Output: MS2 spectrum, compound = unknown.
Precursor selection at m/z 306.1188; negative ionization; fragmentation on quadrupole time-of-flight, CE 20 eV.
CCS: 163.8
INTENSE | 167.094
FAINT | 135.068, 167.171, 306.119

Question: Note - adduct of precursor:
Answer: [M-H]-
Question: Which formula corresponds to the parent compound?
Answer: C11H16F3N5O2
Question: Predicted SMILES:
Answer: COC1CC(c2ncn[nH]2)N(C(=O)NC(C)C(F)(F)F)C1
